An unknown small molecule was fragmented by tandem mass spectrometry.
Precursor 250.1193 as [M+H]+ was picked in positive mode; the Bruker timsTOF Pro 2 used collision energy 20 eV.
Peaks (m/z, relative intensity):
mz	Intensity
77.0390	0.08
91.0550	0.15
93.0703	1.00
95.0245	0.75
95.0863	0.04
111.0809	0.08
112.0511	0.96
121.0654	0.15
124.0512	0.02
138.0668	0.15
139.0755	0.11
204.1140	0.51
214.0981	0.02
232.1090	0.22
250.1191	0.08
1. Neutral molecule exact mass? 249.1113
2. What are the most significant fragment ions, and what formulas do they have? 112.0511 C4H6N3O+; 95.0245 C4H3N2O+; 93.0703 C7H9+
3. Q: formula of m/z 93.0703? C7H9+
4. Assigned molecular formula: C12H15N3O3
5. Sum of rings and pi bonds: 7
6. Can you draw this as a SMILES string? C1(NC(=O)c2ccn[nH]2)CC2CC(C(=O)O)CC21
